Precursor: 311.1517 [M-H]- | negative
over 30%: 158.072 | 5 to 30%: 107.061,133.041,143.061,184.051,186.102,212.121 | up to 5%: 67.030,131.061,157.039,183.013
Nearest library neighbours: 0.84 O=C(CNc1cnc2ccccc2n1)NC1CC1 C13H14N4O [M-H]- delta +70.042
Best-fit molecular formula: C17H20N4O2
Key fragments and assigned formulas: 184.051 C10H6N3O-, 158.072 C9H8N3-, 143.061 C9H7N2-, 133.041 C7H5N2O-, 107.061 C6H7N2-
2D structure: C=C(C)CN(CC)C(=O)C(=O)Nc1cccc(-n2ccnc2)c1
Proper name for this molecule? N-ethyl-N'-[3-(1H-imidazol-1-yl)phenyl]-N-(2-methylprop-2-en-1-yl)ethanediamide
Instrument: Bruker timsTOF Pro 2
Energy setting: 40 eV
CCS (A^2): 181.2
